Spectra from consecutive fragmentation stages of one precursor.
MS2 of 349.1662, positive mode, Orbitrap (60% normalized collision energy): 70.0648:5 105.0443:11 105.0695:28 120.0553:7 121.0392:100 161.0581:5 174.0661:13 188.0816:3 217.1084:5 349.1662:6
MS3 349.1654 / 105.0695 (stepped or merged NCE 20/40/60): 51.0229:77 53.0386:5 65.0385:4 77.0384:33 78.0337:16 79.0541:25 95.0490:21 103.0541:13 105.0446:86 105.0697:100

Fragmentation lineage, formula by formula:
C20H21N4O2+, minus C12H12N4O2 gives C8H9+
Adduct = [M+H]+
Formula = C20H20N4O2
Smiles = Cc1ccccc1CC(=O)N1CCC(c2nc(-c3ccncc3)no2)C1
Name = 2-(2-METHYLPHENYL)-1-{3-[3-(PYRIDIN-4-YL)-1,2,4-OXADIAZOL-5-YL]PYRROLIDIN-1-YL}ETHAN-1-ONE
